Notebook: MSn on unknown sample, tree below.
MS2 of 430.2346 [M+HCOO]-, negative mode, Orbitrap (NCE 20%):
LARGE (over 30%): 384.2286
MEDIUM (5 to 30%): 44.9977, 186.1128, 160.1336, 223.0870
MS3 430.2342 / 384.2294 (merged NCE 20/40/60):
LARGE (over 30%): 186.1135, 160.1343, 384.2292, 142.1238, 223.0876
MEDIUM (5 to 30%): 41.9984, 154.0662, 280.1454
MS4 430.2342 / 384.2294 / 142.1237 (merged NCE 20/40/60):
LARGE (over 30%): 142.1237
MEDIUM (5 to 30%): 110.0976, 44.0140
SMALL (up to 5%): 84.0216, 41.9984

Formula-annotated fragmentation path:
C23H32N3O5-, minus CH2O2 gives C22H30N3O3-, minus C14H14N2O2 gives C8H16NO-
{"formula": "C22H31N3O3", "smiles": "CC(NC(=O)NC(CO)CC(O)C(C)(C)C)c1ccc(-c2ccncc2)cc1"}
